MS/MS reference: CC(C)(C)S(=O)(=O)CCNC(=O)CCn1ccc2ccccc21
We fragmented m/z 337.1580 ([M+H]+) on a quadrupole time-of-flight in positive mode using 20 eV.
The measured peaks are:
**minor (≤ 5 %)** 189.0787	190.0863	265.0841
**intermediate (5–30 %)** 110.0273 [C2H8NO2S+]	130.0657 [C9H8N+]	166.0902 [C6H16NO2S+]	172.0763 [C11H10NO+]	283.0948
**dominant (> 30 %)** 187.0870 [C11H11N2O+]	263.0853 [C13H15N2O2S+]	281.0963 [C13H17N2O3S+]	337.1590 [C17H25N2O3S+]
CCS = 172.6
